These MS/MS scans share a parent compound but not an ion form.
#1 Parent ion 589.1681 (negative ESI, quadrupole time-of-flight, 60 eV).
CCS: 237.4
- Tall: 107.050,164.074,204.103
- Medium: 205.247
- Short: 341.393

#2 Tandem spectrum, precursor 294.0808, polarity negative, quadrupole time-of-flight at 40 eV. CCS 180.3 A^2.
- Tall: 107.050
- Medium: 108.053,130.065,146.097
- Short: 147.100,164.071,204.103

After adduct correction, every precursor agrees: 295.0877 from 589.1681 as [2M-H]-, 295.0881 from 294.0808 as [M-H]-.
Question: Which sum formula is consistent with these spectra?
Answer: C14H17NO4S
Question: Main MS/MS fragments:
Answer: from the [2M-H]- precursor, 204.103 C12H14NO2-, 107.050 C7H7O-
Question: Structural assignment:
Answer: Cc1ccccc1OCC(=O)NC1(C(=O)O)CCSC1
